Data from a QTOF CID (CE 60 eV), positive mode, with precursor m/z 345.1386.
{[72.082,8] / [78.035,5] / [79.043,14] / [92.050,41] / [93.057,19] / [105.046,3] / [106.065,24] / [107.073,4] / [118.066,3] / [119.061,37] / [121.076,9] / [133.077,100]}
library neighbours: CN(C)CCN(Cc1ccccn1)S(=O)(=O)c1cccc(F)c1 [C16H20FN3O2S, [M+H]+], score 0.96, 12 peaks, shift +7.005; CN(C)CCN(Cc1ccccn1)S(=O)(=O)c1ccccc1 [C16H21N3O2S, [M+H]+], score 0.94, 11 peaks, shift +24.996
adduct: [M+H]+
formula: C17H20N4O2S
precursor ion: C17H21N4O2S+
fragments: 133.077 C8H9N2+, 119.061 C7H7N2+, 92.050 C6H6N+
smiles: CN(C)CCN(Cc1ccccn1)S(=O)(=O)c1ccc(C#N)cc1
name: 4-cyano-N-[2-(dimethylamino)ethyl]-N-[(pyridin-2-yl)methyl]benzene-1-sulfonamide
